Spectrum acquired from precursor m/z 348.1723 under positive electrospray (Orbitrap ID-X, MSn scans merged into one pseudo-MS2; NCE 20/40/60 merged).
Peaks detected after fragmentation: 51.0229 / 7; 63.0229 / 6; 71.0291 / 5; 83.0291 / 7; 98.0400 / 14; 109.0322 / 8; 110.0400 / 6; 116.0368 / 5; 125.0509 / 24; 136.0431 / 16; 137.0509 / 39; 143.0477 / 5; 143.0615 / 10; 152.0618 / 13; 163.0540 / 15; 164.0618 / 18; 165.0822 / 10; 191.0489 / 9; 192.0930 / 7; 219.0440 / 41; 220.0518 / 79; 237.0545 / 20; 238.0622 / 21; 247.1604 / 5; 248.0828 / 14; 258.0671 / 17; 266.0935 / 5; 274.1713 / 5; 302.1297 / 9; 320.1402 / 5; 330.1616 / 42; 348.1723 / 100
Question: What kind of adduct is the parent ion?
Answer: [M+H]+
Question: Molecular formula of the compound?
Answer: C18H22FN3O3
Question: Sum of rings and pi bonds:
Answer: 9
Question: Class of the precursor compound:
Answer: Quinoline carboxylic acids
Question: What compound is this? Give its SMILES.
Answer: CCn1cc(C(=O)O)c(=O)c2c(N)c(F)c(NC3CCCCC3)cc21
